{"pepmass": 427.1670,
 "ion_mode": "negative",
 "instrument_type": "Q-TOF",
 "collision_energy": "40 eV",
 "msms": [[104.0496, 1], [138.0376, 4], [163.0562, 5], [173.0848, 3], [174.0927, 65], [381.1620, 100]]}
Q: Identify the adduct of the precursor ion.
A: [M+HCOO]-
Q: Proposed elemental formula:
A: C22H23FN2O3
Q: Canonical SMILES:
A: O=C(Cc1ccc(NC(=O)C2CC2)cc1)NC1CCCOc2c(F)cccc21
